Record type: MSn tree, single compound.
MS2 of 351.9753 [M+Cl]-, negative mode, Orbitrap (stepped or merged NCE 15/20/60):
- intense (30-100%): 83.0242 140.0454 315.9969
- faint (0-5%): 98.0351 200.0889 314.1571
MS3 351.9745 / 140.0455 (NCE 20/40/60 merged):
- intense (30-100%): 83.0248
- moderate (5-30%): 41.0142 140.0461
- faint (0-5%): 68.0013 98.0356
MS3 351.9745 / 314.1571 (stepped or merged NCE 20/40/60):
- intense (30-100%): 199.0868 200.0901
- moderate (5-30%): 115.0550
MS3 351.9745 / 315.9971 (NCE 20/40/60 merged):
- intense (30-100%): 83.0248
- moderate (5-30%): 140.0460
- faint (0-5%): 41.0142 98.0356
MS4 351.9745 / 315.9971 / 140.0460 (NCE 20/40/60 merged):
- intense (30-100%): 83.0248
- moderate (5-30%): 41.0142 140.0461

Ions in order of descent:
C11H12Cl2N3O2S2-, minus C6H6Cl2S2 gives C5H6N3O2-
C11H12Cl2N3O2S2-, minus ClH gives C11H11ClN3O2S2-, minus C6H5ClS2 gives C5H6N3O2-
1. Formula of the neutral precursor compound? C11H12ClN3O2S2
2. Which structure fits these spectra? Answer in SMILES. C(C)(=O)N1N=C(NC(C)=O)SC1(C)c1ccc(Cl)s1
